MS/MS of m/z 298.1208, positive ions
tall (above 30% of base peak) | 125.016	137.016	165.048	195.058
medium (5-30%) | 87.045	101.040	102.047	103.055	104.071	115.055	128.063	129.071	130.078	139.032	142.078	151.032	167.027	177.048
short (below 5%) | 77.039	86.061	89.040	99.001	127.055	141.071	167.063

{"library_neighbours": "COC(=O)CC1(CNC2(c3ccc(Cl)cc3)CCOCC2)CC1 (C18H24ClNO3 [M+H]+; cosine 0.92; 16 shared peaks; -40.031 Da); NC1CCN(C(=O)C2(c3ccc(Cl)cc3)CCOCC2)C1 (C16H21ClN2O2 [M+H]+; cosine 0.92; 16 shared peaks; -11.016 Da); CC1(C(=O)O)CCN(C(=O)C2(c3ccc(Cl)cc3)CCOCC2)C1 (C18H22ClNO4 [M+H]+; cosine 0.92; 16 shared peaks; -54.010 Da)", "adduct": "[M+H]+", "formula": "C15H20ClNO3", "fragments": "195.058 C11H12ClO+; 137.016 C8H6Cl+; 125.016 C7H6Cl+", "groups": "carboxylic acid; secondary amine; benzene ring; aryl chloride", "smiles": "C1COCCC1(NCCCC(=O)O)c1ccc(Cl)cc1", "instrument": "Bruker timsTOF Pro 2", "collision_energy": "20/40/60 eV combined", "ccs": "166.4"}
